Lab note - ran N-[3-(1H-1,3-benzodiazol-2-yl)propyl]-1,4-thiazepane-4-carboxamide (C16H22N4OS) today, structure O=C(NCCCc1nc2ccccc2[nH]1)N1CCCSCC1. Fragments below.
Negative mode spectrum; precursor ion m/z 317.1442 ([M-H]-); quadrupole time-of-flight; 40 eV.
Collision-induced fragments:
70.0670,"5"(C4H8N-) 116.0532,"55"(C5H10NS-) 130.0535,"8"(C8H6N2-) 157.0762,"8"(C10H9N2-) 174.1037,"100"(C10H12N3-) 200.0829,"26"(C11H10N3O-)
